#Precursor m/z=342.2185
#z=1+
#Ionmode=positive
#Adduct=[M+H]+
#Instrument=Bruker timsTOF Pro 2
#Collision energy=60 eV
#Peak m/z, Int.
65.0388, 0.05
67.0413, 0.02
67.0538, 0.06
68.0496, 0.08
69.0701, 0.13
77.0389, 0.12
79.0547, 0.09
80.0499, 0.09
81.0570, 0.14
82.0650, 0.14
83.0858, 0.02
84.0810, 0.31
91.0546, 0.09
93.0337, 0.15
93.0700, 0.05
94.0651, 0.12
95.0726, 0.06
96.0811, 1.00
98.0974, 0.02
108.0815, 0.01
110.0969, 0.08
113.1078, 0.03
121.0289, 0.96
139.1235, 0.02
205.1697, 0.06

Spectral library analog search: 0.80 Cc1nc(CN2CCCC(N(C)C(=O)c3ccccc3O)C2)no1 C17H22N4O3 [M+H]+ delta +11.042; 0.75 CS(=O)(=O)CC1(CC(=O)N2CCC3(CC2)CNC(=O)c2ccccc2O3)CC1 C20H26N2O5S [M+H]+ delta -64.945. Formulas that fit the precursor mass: C20H27N3O2 (+2.6 ppm), C12H32ClN7S (-4.7 ppm), C15H27F4N3O (+6.4 ppm); 29 CHNOPSFCl formulas within 10 ppm. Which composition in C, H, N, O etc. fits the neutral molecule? C20H27N3O2. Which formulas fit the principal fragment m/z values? 121.0289 C7H5O2+, 96.0811 C6H10N+, 93.0337 C6H5O+, 84.0810 C5H10N+, 81.0570 C5H7N+. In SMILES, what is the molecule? CC(C)(CCC#N)CN1CCC2(CC1)CNC(=O)c1ccccc1O2.
